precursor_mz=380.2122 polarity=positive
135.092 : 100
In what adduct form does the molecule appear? [M+H]+
Monoisotopic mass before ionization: 379.2042
Which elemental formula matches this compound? C18H29N5O2S
What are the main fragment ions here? 135.092 C8H11N2+
Annotated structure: Cc1nn(CC(C)C)c(C)c1S(=O)(=O)N(C)Cc1cn2c(n1)CCCC2
MS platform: Bruker timsTOF Pro 2
Energy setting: 40 eV
Collision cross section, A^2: 197.3
